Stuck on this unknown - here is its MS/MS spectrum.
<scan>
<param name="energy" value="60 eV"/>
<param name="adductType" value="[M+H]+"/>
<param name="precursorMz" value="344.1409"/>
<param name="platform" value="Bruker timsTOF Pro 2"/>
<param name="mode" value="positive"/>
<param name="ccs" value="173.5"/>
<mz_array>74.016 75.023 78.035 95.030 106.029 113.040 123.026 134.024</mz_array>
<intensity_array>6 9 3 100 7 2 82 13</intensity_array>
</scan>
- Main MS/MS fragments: 123.026 C7H4FO+, 106.029 C6H4NO+, 95.030 C6H4F+, 75.023 C6H3+
- The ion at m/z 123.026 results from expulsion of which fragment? C11H15N3O2
- Elemental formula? C18H18FN3O3
- Sum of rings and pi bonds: 11
- Common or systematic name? 5-[2-(4-fluorobenzoyl)-2-azabicyclo[2.1.1]hexan-5-yl]-N,N-dimethyl-1,3-oxazole-4-carboxamide
- Structure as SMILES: CN(C)C(=O)c1ncoc1C1C2CC1N(C(=O)c1ccc(F)cc1)C2
